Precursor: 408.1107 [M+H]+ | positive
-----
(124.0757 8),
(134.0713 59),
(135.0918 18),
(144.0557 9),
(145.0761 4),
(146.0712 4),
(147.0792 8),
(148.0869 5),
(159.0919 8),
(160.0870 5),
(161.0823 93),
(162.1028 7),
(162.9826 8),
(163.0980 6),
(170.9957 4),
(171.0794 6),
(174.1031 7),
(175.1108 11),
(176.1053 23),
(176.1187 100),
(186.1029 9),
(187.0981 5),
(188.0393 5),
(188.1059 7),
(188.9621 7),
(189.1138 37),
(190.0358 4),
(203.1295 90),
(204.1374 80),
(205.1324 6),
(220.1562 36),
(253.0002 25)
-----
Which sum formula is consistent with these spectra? C17H19Cl2N7O. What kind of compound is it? Organoheterocyclic compounds > Pyrazolopyridines. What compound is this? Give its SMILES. Cc1nn(C)c2nc(NNC(=O)Nc3cc(Cl)nc(Cl)c3)cc(C(C)C)c12. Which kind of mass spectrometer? Orbitrap ID-X. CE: NCE 60%.
